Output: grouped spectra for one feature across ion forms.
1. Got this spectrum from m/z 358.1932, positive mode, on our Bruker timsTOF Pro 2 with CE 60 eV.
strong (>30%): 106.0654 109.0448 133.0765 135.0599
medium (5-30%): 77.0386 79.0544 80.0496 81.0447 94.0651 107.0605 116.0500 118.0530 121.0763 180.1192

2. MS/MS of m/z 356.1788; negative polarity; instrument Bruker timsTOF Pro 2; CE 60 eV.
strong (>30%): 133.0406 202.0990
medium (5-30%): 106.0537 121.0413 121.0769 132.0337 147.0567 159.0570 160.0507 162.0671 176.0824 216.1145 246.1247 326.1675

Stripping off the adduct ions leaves 357.1859 from 358.1932 as [M+H]+, 357.1861 from 356.1788 as [M-H]-.
Formula: C20H24FN3O2
Fragments: from the [M+H]+ precursor, 180.1192 C11H15FN+; 135.0599 C9H8F+; 133.0765 C8H9N2+; 109.0448 C7H6F+; 106.0654 C7H8N+
Smiles: C1COCCC1c1n[nH]cc1C(=O)N1CCC(Cc2ccc(F)cc2)C1
